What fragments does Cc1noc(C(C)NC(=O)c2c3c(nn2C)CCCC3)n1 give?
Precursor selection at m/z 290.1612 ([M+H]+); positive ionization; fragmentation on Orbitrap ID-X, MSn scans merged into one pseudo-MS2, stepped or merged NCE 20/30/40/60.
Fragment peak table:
163.0866(100)
206.1289(24)
137.1073(12)
66.0338(11)
290.1613(10)
94.0651(9)
95.0603(7)
67.0542(6)
135.0553(6)
55.0416(6)
70.0287(5)
81.0573(4)
93.0447(4)
53.0386(3)
42.0339(3)
135.0917(2)
